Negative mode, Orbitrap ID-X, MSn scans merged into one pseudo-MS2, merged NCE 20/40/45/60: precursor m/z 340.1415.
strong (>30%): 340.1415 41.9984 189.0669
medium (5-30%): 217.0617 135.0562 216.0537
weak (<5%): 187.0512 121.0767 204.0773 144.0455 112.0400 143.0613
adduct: [M-H]-
neutral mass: 341.1488
precursor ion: C17H18N5O3-
fragments: 217.0617 C11H9N2O3-, 204.0773 C10H10N3O2-, 189.0669 C10H9N2O2-, 187.0512 C10H7N2O2-, 135.0562 C7H7N2O-, 121.0767 C7H9N2-, 41.9984 CNO-
diagnostic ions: 41.9984 = cyanate
formula: C17H19N5O3
rdbe: 11
groups: amide, lactam, benzene ring, pyrazole
smiles: CN1C(=O)CC(C(=O)Nc2cccc(C(N)=O)c2)C1c1ccnn1C
